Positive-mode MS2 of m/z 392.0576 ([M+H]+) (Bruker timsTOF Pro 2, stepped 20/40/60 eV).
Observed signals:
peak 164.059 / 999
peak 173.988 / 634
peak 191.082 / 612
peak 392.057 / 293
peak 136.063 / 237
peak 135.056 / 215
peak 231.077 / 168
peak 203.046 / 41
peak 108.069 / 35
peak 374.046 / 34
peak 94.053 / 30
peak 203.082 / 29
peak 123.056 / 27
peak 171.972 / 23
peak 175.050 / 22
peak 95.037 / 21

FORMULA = C18H15Cl2N3O3
SMILES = O=C1COc2cc(NC3CCN(c4ccc(Cl)cc4Cl)C3=O)ccc2N1
